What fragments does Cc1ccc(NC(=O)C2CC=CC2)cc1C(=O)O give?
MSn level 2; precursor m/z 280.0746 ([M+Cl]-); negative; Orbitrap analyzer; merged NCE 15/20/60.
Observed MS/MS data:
- faint, 0-5%: 106.0655, 110.0605
- moderate, 5-30%: 41.9981, 200.1075
- intense, 30-100%: 244.0972
